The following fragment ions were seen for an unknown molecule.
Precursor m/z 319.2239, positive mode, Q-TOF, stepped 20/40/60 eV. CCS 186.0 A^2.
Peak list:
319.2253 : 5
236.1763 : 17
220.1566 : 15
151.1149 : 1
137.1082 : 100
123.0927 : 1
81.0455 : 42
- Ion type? [M+H]+
- Neutral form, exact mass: 318.2168
- Elemental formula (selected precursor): C16H27N6O+
- State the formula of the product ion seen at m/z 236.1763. C13H22N3O+
- Top-ranked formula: C16H26N6O
- Best-matching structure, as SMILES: COC1CC(c2nncn2C)N(Cc2cnn(CC(C)C)c2)C1
